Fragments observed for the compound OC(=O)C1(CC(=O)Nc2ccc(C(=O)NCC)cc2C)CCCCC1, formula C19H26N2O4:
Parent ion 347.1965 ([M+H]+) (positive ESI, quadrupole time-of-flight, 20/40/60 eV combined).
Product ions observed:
- HIGH: 134.0604 [C8H8NO+],205.0976 [C11H13N2O2+],301.1911 [C18H25N2O2+],329.1859 [C19H25N2O3+],347.1967 [C19H27N2O4+]
- MID: 79.0554 [C6H7+],81.0703 [C6H9+],91.0539 [C7H7+],95.0859 [C7H11+],97.1008 [C7H13+],106.0657 [C7H8N+],108.0807 [C7H10N+],117.0340 [C8H5O+],160.0399 [C9H6NO2+],162.0913 [C10H12NO+],177.1025 [C10H13N2O+],179.1183 [C10H15N2O+],230.1547 [C15H20NO+]
- LOW: 221.1289 [C12H17N2O2+],259.1810 [C16H23N2O+]
Collision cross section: 190.4
